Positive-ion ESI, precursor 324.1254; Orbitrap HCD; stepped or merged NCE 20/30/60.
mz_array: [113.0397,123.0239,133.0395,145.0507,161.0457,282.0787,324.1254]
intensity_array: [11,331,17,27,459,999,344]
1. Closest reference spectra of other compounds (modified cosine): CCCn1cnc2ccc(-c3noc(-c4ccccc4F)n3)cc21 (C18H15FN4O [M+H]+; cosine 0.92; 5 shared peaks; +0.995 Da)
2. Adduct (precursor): [M+H]+
3. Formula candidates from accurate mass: C17H14FN5O (-0.4 ppm), C11H21F4NO3S (+0.9 ppm), C12H23ClN3O3P (+4.9 ppm); 23 CHNOPSFCl formulas within 5 ppm
4. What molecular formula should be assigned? C17H14FN5O
5. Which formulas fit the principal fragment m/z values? 282.0787 C14H9FN5O+
6. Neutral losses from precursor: C3H6 (propene) to 282.0787
7. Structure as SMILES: CC(C)n1nnc2ccc(-c3noc(-c4ccc(F)cc4)n3)cc21
8. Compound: 6-[5-(4-FLUOROPHENYL)-1,2,4-OXADIAZOL-3-YL]-1-(PROPAN-2-YL)-1H-1,2,3-BENZOTRIAZOLE
